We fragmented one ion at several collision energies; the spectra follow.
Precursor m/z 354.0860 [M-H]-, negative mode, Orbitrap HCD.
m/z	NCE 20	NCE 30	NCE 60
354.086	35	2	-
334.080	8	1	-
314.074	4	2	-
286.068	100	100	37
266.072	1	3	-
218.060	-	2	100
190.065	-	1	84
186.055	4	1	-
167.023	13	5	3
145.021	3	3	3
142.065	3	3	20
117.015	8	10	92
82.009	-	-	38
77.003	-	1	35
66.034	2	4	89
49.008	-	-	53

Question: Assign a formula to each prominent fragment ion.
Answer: 167.023 C5H3F4N2-, 142.065 C10H8N-, 66.034 C4H4N-, 49.008 C4H-
Question: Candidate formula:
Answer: C16H13F4N3O2
Question: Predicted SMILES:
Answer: O=C(c1ccccc1-n1cccc1)N1N=C(C(F)F)CC1(O)C(F)F
Question: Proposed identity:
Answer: 3,5-bis(difluoromethyl)-1-[2-(1H-pyrrol-1-yl)benzoyl]-4,5-dihydro-1H-pyrazol-5-ol
